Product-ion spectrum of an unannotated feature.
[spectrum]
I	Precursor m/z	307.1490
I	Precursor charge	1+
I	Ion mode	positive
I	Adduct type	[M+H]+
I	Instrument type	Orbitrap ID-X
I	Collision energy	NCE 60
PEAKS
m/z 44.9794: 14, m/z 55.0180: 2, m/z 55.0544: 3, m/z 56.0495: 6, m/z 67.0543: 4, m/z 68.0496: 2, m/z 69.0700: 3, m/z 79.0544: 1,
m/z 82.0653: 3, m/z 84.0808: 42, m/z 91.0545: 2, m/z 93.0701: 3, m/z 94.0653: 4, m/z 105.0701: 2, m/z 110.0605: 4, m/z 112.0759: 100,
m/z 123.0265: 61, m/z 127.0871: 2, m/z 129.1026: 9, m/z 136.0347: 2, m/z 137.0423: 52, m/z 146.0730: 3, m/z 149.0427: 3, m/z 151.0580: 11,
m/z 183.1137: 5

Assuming [M+H]+, what neutral mass results? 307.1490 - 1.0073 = 306.1417 Da.
Against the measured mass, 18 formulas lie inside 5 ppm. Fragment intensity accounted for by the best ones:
C13H23FN2O3S +1.2 ppm, 98%
C9H22N8S2 +2.7 ppm, 64%
C16H22N2O2S +5.0 ppm, 100%
Result: C16H22N2O2S (+5.0 ppm, RDBE 7). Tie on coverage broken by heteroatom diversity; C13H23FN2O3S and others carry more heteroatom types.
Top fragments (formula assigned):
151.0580 C9H11S+, loss of C7H12N2O2
137.0423 C8H9S+, loss of C8H14N2O2
129.1026 C6H13N2O+, loss of C10H10OS
123.0265 C7H7S+, loss of C9H16N2O2
112.0759 C6H10NO+, loss of C10H13NOS
84.0808 C5H10N+, loss of C11H13NO2S; tetrahydropyridinium (piperidine type)
44.9794 CHS+, loss of C15H22N2O2
Which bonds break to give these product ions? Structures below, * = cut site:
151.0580 *CCSc1ccc(C)cc1
137.0423 *CSc1ccc(C)cc1
129.1026 *N1CCC(C(N)=O)CC1
123.0265 *Sc1ccc(C)cc1
It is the C16H22N2O2S compound drawn as Cc1ccc(SCCC(=O)N2CCC(C(N)=O)CC2)cc1.
